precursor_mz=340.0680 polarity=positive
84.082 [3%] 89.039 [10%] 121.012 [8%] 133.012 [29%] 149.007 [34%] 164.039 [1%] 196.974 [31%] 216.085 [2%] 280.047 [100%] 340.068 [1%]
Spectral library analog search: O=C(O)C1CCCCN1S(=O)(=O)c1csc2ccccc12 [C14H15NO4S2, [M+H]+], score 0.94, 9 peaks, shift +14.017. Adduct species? [M+H]+. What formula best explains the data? C15H17NO4S2. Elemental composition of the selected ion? C15H18NO4S2+. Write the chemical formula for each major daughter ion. 280.047 C13H14NO2S2+; 196.974 C8H5O2S2+; 133.012 C8H5S+. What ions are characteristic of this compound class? 84.082 = tetrahydropyridinium (piperidine type). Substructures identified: carboxylic acid; sulfonamide; benzene ring; piperidine; thiophene. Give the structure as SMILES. O=C(O)CC1CCCCN1S(=O)(=O)c1csc2ccccc12. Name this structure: 2-[1-(1-benzothiophene-3-sulfonyl)piperidin-2-yl]acetic acid. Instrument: Bruker timsTOF Pro 2. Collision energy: stepped 20/40/60 eV. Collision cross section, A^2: 168.0.
